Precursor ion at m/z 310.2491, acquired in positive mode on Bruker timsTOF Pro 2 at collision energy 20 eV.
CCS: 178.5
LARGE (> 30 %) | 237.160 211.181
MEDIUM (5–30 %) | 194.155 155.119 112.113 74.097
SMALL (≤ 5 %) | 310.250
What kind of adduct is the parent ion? [M+H]+. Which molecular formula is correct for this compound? C17H31N3O2. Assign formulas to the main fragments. 237.160 C13H21N2O2+, 211.181 C12H23N2O+, 194.155 C12H20NO+, 155.119 C8H15N2O+, 112.113 C7H14N+. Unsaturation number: 4. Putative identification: 3-tert-butyl-1-[1-(1-cyclobutanecarbonylpiperidin-3-yl)ethyl]urea. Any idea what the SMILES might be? CC(NC(=O)NC(C)(C)C)C1CCCN(C(=O)C2CCC2)C1.
